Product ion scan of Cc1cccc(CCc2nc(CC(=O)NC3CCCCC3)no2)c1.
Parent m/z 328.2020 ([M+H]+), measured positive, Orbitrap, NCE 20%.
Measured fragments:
**MAJOR** 246.1236 [C13H16N3O2+] / 328.2020 [C19H26N3O2+]
**MODERATE** 203.1178 [C12H15N2O+] / 228.1132 [C13H14N3O+] / 229.0972 [C13H13N2O2+]
**MINOR** 83.0853 [C6H11+] / 100.0503 [C3H6N3O+] / 100.1118 [C6H14N+] / 105.0699 [C8H9+] / 119.0854 [C9H11+] / 147.0802
